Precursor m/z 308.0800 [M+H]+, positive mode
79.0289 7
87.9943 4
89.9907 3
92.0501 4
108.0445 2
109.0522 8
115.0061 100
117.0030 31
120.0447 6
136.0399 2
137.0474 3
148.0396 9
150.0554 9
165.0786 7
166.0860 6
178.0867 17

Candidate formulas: C14H14ClN3O3 (+1.2 ppm), C11H15ClFN3O4 (-2.6 ppm), C11H18Cl2F3NO (+3.2 ppm), C9H16F3NO5S (+8.5 ppm); 61 CHNOPSFCl formulas within 10 ppm
Predicted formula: C14H14ClN3O3
What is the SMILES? O=C(Cn1cc(Cl)cn1)Nc1ccc2c(c1)OCCCO2
Can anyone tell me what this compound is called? 2-(4-chloro-1H-pyrazol-1-yl)-N-(3,4-dihydro-2H-1,5-benzodioxepin-7-yl)acetamide
Instrument: Bruker timsTOF Pro 2
CE: 40 eV
Collision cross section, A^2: 172.7
